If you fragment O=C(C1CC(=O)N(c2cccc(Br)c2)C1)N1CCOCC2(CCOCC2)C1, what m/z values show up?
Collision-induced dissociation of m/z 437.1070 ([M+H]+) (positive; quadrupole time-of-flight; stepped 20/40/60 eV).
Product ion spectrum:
high (>30%) at m/z 183.976, 254.140, 437.108.
mid (5-30%) at m/z 105.058, 226.145.
low (<5%) at m/z 104.050, 126.056, 172.134, 237.987.
